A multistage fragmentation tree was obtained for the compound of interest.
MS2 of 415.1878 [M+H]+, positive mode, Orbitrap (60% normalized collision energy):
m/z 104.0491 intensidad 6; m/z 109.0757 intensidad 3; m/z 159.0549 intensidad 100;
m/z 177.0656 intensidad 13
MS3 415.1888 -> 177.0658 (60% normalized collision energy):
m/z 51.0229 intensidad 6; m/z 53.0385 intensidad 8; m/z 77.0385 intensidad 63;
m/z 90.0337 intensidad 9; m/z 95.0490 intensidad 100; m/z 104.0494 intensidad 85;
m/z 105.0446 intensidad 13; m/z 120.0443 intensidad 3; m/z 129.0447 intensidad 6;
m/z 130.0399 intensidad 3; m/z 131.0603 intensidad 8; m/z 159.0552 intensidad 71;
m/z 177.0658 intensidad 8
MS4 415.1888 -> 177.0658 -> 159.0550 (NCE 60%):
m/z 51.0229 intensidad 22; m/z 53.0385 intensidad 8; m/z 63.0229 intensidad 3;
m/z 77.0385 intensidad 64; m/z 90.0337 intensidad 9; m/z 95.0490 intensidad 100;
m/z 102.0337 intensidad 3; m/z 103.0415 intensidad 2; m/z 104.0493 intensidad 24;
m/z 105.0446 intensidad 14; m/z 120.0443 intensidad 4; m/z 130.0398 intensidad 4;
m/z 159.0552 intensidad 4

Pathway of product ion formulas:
C23H23N6O2+ -(C14H14N4)-> C9H9N2O2+ -(H2O)-> C9H7N2O+
Elemental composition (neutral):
C23H22N6O2
Enter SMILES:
Cc1cc(NC(=O)c2nn(C)c3ccccc23)ccc1NC(=O)c1cnc2n1CCC2
